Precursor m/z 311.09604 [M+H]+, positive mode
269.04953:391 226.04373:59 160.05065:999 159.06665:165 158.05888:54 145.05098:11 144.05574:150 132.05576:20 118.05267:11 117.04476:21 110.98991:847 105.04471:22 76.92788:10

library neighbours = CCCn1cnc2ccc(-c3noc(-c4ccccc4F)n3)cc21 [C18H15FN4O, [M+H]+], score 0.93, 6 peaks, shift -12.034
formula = C16H14N4OS
smiles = CC(C)n1cnc2ccc(-c3noc(-c4cccs4)n3)cc21
name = 1-(PROPAN-2-YL)-6-[5-(THIOPHEN-2-YL)-1,2,4-OXADIAZOL-3-YL]-1H-1,3-BENZODIAZOLE
instrument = Orbitrap ID-X
collision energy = 60% (normalized)
